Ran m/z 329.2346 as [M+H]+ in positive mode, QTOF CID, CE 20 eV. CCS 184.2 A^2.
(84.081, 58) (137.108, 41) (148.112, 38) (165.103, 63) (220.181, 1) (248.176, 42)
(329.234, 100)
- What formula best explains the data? C19H28N4O
- Assign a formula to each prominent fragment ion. 248.176 C14H22N3O+; 165.103 C9H13N2O+; 148.112 C10H14N+; 137.108 C8H13N2+; 84.081 C5H10N+
- SMILES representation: CCn1nc(C)c(CC(=O)N2CCCCC2c2cccn2C)c1C
